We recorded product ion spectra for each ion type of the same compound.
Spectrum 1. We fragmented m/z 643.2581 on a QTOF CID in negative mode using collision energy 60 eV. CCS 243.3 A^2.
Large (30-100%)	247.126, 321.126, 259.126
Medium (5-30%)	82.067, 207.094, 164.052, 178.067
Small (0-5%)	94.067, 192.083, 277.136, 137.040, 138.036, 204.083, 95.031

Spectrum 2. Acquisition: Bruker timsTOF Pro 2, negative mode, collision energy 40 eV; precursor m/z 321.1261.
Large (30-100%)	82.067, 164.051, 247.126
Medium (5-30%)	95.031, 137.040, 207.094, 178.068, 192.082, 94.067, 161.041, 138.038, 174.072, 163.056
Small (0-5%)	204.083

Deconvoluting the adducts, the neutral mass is 322.1327 from 643.2581 as [2M-H]-; 322.1334 from 321.1261 as [M-H]-.
formula: C16H19FN2O4
fragments: from the [M-H]- precursor, 247.126 C14H16FN2O-; 164.051 C9H7FNO-; 137.040 C8H6FO-; 95.031 C6H4F-; 82.067 C5H8N-
smiles: O=C(c1ccc(F)cc1)N1CCN(C2(C(=O)O)CCOC2)CC1
